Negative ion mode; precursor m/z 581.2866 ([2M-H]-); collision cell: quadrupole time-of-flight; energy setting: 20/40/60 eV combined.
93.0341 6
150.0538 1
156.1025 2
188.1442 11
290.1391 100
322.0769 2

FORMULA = C16H21NO4
PRECURSOR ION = C32H41N2O8-
FRAGMENTS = 290.1391 C16H20NO4-, 188.1442 C13H18N-, 93.0341 C6H5O-
SMILES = O=C(O)CC1CCCN(C(=O)COc2ccccc2)CC1
NAME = 2-[1-(2-phenoxyacetyl)azepan-4-yl]acetic acid
